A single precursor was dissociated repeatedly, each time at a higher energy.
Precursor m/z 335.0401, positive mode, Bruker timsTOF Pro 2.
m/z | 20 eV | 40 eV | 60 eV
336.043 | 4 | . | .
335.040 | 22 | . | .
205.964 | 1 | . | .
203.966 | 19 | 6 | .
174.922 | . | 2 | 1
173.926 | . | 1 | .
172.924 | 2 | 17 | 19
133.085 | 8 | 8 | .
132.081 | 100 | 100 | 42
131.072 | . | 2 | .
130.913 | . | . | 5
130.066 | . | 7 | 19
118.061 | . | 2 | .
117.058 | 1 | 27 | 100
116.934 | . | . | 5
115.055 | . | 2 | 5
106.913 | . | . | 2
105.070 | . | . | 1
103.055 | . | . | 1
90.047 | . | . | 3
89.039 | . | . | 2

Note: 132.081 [C9H10N+] is the top peak at low CE, replaced by 117.058 [C8H7N+] once the energy is high.
Adduct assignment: [M+H]+
Fragment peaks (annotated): 203.966 C6H7BrNO2+, 172.924 C5H2BrO2+, 132.081 C9H10N+, 130.066 C9H8N+, 117.058 C8H7N+
What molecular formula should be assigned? C15H15BrN2O2
Enter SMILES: CN(C(=O)c1ccoc1Br)C1CCCc2cccnc21
